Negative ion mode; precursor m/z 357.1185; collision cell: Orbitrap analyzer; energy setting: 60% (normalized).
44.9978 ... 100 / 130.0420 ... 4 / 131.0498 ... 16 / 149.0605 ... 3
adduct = [M+HCOO]-
neutral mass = 312.1209
formula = C15H20O7
fragments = 131.0498 C9H7O-; 130.0420 C9H6O-; 44.9978 CHO2-
rdbe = 6
class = Organic oxygen compounds > Organooxygen compounds > Carbohydrates and carbohydrate conjugates
smiles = OCC=Cc1ccc(OC2OC(CO)C(O)C(O)C2O)cc1
name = p-Coumaryl alcohol 4-O-glucoside
